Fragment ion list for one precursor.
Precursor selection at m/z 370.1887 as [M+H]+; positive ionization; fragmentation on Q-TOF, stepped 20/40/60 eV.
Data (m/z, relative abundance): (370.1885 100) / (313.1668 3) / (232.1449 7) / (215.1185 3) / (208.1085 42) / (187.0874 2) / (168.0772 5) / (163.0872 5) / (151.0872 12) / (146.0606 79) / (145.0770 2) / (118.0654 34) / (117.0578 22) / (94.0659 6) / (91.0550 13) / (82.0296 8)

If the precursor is [M+H]+, then M = 370.1887 - 1.0073 = 369.1814 Da.
Note: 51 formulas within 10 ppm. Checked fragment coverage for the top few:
C16H24FN5O4 +0.5 ppm, 100%
C17H28N3O4P -0.9 ppm, 100%
C19H23N5O3 +3.6 ppm, 100%
Candidate C19H23N5O3 preferred (+3.6 ppm, RDBE 11); candidates such as C16H24FN5O4 achieve the same coverage only with more heteroatom kinds.
Interpretation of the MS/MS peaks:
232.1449 C13H18N3O+, loss of C6H6N2O2
208.1085 C10H14N3O2+, loss of C9H10N2O
168.0772 C7H10N3O2+, loss of C12H14N2O
163.0872 C9H11N2O+, loss of C10H13N3O2
146.0606 C9H8NO+, loss of C10H16N4O2
118.0654 C8H8N+, loss of C11H16N4O3
117.0578 C8H7N+, loss of C11H17N4O3
82.0296 C4H4NO+, loss of C15H20N4O2
Possible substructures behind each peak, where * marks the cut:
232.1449 *N1CCC(NC(=O)c2cccnc2C2CC2)C1
208.1085 *C1CCN(c2cc(=O)n(C)c(=O)n2C)C1
163.0872 *NC(=O)c1cccnc1C1CC1
146.0606 *C(=O)c1cccnc1C1CC1
Taken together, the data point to Cn1c(N2CCC(NC(=O)c3cccnc3C3CC3)C2)cc(=O)n(C)c1=O (C19H23N5O3).
